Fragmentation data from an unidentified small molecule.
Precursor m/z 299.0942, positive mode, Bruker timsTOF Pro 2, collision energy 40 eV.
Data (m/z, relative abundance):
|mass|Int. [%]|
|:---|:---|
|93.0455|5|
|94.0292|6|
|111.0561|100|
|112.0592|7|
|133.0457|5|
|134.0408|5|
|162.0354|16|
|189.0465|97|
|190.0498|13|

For [M+H]+ the neutral molecule weighs 299.0942 - 1.0073 = 298.0869.
formula_candidates=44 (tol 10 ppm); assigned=C15H11FN4O2; error=+1.1 ppm; rdbe=12
Explained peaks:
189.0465 C10H6FN2O+, loss of C5H6N2O
94.0292 C5H4NO+, loss of C10H8FN3O
So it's O=C(Nc1ncccc1O)c1c[nH]nc1-c1ccccc1F, which fits C15H11FN4O2.
